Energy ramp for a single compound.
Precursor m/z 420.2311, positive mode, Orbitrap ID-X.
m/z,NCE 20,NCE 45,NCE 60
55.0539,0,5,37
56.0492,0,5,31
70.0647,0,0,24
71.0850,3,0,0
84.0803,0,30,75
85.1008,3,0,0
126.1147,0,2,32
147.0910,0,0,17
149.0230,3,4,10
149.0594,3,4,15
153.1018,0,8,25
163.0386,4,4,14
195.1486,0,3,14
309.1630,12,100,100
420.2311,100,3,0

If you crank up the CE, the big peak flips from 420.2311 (C22H34N3O3S+) to 309.1630 (C16H25N2O2S+).
{"adduct": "[M+H]+", "fragments": "309.1630 C16H25N2O2S+, 195.1486 C11H19N2O+, 153.1018 C8H13N2O+, 147.0910 C9H11N2+, 126.1147 C7H14N2+, 84.0803 C5H10N+, 70.0647 C4H8N+, 56.0492 C3H6N+", "formula": "C22H33N3O3S", "smiles": "CCCc1ccc(S(=O)(=O)N2CCCN(C3CCN(CC4CC4)C3=O)CC2)cc1", "name": "1-(CYCLOPROPYLMETHYL)-3-[4-(4-PROPYLBENZENESULFONYL)-1,4-DIAZEPAN-1-YL]PYRROLIDIN-2-ONE"}
